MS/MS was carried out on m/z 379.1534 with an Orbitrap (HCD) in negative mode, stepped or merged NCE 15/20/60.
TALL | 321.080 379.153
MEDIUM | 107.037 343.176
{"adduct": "[M+Cl]-", "candidate_formulas": "C13H25ClN8O (0.0 ppm), C18H24N4O3 (-2.4 ppm), C9H26FN8O3P (-2.8 ppm), C12H29ClN4O5 (+3.9 ppm); 23 CHNOPSFCl formulas within 5 ppm", "formula": "C18H24N4O3", "precursor_ion": "C18H24ClN4O3-", "fragments": "107.037 C4H3N4-", "rdbe": "9", "smiles": "CCCCOc1ccc(NC(=O)Nc2cnn(C3CCOC3)c2)cc1"}
